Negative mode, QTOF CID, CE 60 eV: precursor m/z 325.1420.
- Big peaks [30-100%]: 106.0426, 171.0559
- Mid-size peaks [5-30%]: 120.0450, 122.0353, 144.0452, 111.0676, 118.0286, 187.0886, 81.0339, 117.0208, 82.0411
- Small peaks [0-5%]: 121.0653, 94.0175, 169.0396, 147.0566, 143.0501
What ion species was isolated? [M-H]-
Neutral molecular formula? C16H18N6O2
Enter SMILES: O=C(c1cnn(Cc2ccc(OC)cc2)c1)N(C)Cc1nnc[nH]1
Compound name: 1-[(4-methoxyphenyl)methyl]-N-methyl-N-[(4H-1,2,4-triazol-3-yl)methyl]-1H-pyrazole-4-carboxamide
